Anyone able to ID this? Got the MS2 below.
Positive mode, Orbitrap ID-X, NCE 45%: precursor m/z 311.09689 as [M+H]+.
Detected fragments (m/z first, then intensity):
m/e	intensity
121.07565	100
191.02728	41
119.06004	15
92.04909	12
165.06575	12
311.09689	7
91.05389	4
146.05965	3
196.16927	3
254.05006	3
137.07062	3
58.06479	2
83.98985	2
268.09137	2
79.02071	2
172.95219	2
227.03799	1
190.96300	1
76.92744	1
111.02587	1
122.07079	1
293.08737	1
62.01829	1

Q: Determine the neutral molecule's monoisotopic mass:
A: 310.0888
Q: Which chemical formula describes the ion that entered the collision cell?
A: C16H15N4OS+
Q: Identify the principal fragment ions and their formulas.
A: 191.02728 C9H7N2OS+; 121.07565 C7H9N2+; 119.06004 C7H7N2+
Q: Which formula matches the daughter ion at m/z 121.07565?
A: C7H9N2+
Q: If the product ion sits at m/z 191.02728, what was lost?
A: C7H8N2
Q: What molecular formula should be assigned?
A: C16H14N4OS
Q: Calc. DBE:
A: 12
Q: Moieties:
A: amide; benzene ring; thiazole
Q: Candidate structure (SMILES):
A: Cc1cccc2sc(NC(=O)c3cc4c(nn3)CCC4)nc12
